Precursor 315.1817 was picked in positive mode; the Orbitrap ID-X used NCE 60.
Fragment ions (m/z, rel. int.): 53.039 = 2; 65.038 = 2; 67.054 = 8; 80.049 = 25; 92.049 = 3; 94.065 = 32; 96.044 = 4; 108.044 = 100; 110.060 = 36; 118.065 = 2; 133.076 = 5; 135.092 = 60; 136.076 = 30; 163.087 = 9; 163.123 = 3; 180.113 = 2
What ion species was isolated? [M+H]+
What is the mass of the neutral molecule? 314.1743
Write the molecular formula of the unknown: C17H22N4O2
SMILES: n1cccc(CNC(=O)C2CCc3nc(C)[nH]c3C2)c1OCC
